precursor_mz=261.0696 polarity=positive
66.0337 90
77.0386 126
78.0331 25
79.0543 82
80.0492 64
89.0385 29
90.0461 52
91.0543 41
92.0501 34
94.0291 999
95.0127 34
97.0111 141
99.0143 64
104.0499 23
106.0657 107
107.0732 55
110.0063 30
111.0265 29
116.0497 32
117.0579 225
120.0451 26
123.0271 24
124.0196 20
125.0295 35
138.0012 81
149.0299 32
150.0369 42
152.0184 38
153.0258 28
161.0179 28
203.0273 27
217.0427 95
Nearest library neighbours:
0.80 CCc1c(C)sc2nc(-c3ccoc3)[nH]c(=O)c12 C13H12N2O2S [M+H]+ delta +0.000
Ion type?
[M+H]+
Which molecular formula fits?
C13H12N2O2S
Which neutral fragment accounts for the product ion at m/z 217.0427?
C2H4O
Proper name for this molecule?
2-(furan-3-yl)-5-(propan-2-yl)-3H,4H-thieno[2,3-d]pyrimidin-4-one
Any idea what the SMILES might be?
CC(C)c1csc2nc(-c3ccoc3)[nH]c(=O)c12
Instrument:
Bruker timsTOF Pro 2
Which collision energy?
60 eV
CCS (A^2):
156.7
